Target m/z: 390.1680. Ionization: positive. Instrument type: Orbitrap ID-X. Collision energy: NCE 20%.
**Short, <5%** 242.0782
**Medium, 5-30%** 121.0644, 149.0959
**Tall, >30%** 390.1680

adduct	[M+H]+
neutral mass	389.1600
formula	C20H19N7O2
fragments	242.0782 C10H8N7O+; 149.0959 C10H13O+; 121.0644 C8H9O+
rdbe	15
class	Organoheterocyclic compounds > Triazolopyrimidines
groups	methoxy, benzene ring, furan, pyrazole, pyrimidine
smiles	COc1ccc(CCCn2ncc3c2nc(N)n2nc(-c4ccco4)nc32)cc1
